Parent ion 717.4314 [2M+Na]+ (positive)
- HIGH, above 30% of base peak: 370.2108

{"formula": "C19H29N3O3", "fragments": "370.2108 C19H29N3NaO3+", "instrument": "Bruker timsTOF Pro 2", "collision_energy": "60 eV", "ccs": "260.4"}
